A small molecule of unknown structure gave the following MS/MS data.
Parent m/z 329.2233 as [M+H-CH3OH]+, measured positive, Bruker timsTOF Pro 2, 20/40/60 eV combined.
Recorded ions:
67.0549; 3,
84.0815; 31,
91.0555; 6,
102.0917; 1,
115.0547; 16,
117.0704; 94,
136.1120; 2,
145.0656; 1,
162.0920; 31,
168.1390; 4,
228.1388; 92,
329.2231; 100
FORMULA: C21H32N2O3
SMILES: c1ccc(OC)c(C(C)(C)NC(=O)CC2(N3CCOCC3)CCCC2)c1
